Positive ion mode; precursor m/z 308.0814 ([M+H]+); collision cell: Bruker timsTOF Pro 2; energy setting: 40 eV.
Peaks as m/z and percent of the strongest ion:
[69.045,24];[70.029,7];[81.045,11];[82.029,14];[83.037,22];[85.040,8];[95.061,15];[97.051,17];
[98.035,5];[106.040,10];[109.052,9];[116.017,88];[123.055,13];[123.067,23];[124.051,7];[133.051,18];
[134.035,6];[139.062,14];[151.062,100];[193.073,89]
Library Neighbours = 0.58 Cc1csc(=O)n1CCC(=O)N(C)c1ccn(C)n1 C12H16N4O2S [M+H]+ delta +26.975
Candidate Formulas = C12H13N5O3S (+0.7 ppm), C9H20ClFNO5P (-3.4 ppm), C6H16Cl2FN7O2 (+4.8 ppm), C10H15F5NO2P (-6.3 ppm), C10H10FN9S (-7.4 ppm); 60 CHNOPSFCl formulas within 10 ppm
Formula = C12H13N5O3S
Fragments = 193.073 C8H9N4O2+, 151.062 C6H7N4O+, 139.062 C5H7N4O+, 133.051 C6H5N4+, 123.067 C5H7N4+, 116.017 C4H6NOS+, 95.061 C5H7N2+, 69.045 C3H5N2+
Smiles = Cc1nc(Cc2noc(CCn3c(C)csc3=O)n2)no1
